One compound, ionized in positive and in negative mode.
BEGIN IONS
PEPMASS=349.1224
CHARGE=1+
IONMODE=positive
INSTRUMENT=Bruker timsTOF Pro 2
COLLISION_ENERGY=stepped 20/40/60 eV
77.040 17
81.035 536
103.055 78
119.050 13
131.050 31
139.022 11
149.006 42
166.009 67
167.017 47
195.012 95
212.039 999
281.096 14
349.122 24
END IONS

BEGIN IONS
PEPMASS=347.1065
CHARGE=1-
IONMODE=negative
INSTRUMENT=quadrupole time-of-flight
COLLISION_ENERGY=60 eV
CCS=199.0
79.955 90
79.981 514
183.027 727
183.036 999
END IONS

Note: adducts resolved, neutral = 348.1151 from 349.1224 as [M+H]+, 348.1138 from 347.1065 as [M-H]-.
Formula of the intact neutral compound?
C17H20N2O4S
Q: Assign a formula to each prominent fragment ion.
from the [M-H]- precursor, 183.036 C8H9NO2S-; 79.981 H2NO2S-
Any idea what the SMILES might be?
C1CC1N(Cc1ccco1)C(=O)c1cc(S(N)(=O)=O)c(C)cc1C
